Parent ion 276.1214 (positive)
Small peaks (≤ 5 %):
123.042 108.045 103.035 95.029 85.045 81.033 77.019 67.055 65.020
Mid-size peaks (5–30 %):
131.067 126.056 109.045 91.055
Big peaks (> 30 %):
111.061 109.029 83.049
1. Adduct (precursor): [M+H]+
2. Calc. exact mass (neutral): 275.1133
3. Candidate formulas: C13H16F3NO2 (+2.9 ppm), C7H18FN3O7 (+4.5 ppm), C10H17N3O6 (+8.7 ppm); 20 CHNOPSFCl formulas within 10 ppm
4. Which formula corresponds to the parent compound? C13H16F3NO2
5. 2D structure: c1(C)cc(C(=O)NC2CCC(C(F)(F)F)CC2)co1
6. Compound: 5-methyl-N-[4-(trifluoromethyl)cyclohexyl]furan-3-carboxamide
7. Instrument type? Bruker timsTOF Pro 2
8. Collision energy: 40 eV
9. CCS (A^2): 161.9
